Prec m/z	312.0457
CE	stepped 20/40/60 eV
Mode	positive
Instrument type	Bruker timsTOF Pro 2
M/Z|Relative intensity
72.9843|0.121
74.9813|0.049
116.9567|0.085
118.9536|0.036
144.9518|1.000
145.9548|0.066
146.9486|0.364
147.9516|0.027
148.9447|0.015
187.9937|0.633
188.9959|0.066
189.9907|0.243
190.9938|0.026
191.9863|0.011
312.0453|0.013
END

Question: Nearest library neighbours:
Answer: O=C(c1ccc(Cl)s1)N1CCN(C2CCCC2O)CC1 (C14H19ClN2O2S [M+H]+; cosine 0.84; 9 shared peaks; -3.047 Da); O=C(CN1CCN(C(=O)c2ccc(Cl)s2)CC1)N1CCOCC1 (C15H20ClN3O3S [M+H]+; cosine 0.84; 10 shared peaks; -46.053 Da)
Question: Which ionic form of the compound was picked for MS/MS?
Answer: [M+H]+
Question: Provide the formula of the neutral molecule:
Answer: C14H14ClNO3S
Question: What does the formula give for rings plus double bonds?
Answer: 8
Question: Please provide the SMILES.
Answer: c1(OCCNC(=O)c2ccc(Cl)s2)ccc(OC)cc1
